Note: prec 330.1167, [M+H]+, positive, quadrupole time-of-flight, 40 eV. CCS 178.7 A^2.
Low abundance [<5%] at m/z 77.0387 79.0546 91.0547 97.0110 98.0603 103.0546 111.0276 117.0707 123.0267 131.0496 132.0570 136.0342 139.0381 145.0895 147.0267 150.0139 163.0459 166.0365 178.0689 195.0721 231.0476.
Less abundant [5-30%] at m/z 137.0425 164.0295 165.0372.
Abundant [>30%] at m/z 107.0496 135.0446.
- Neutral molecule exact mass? 329.1086
- What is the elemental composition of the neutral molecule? C18H19NO3S
- Key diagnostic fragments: 77.0387 = phenyl
- Identify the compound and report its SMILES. Cc1ccsc1C1CC1C(=O)N(C)Cc1ccc(C(=O)O)cc1
- Give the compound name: 4-({N-methyl-1-[2-(3-methylthiophen-2-yl)cyclopropyl]formamido}methyl)benzoic acid
